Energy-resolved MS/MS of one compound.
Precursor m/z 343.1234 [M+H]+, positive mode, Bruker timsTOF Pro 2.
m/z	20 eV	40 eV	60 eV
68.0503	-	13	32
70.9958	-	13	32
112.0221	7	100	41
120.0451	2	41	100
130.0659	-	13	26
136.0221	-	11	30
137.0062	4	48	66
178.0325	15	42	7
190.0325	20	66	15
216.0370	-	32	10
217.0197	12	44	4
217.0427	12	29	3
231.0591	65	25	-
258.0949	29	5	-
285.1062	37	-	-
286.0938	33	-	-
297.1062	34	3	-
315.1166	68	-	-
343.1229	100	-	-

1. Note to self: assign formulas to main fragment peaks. 217.0197 C9H5N4OS+; 178.0325 C9H8NOS+
2. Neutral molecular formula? C17H18N4O2S
3. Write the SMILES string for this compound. CCC1(Cn2cc(-c3csc(-c4ccccc4O)n3)nn2)COC1
